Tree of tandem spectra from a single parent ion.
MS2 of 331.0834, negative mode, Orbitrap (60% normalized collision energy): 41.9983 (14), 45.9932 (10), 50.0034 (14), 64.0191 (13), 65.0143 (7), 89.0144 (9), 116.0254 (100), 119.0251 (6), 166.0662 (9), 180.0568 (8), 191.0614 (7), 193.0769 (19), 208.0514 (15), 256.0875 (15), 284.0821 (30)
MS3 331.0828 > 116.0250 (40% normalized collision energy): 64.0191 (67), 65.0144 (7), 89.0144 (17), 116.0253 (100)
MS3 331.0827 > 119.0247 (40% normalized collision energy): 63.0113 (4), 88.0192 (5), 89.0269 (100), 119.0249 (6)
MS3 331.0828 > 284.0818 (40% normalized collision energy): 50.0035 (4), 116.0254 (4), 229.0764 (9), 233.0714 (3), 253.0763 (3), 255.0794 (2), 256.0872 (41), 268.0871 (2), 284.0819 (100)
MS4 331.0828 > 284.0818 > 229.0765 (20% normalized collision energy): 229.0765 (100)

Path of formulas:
C18H11N4O3- -(C12H9NO3)-> C6H2N3-
C18H11N4O3- -(C12H8N2O2)-> C6H3N2O-
C18H11N4O3- -(HNO2)-> C18H10N3O- -(C2HNO)-> C16H9N2-
Adduct: [M-H]-
Formula: C18H12N4O3
Smiles: O=[N+]([O-])c1ccc(Nc2ccccc2-c2ccccc2)c2nonc12
Name: 10074-G5
